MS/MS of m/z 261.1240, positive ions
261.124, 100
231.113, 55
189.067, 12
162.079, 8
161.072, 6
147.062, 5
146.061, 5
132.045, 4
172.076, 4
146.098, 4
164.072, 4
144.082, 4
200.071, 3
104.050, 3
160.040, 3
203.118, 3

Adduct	[M+H]+
Neutral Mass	260.1161
Formula	C14H16N2O3
Neutral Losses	CH2O (formaldehyde) to 231.113
Smiles	C1c2c(NC(=O)C3(C)COC3)cccc2C(=O)N1C
Instrument	Bruker timsTOF Pro 2
Collision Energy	20/40/60 eV combined
Ccs	161.9
